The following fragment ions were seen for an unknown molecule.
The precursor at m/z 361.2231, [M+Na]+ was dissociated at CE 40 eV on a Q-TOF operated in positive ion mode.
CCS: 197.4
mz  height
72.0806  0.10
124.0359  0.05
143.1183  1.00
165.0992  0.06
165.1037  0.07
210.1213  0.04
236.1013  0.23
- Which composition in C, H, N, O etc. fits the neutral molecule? C17H30N4O3
- Structural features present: amide; tertiary amine; urea
- Any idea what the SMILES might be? CC(C)NC(=O)CN(C)CC(=O)NC(=O)NCCC1=CCCCC1
